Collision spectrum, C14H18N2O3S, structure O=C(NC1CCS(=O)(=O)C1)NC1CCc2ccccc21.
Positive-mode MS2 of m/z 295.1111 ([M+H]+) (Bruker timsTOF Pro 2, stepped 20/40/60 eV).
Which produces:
high (over 30%):
117.0697 [C9H9+]
mid (5 to 30%):
91.0539 [C7H7+] 111.0001 115.0549 [C9H7+] 136.0438 [C4H10NO2S+] 139.0030 239.0958
Ion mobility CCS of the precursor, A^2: 245.1
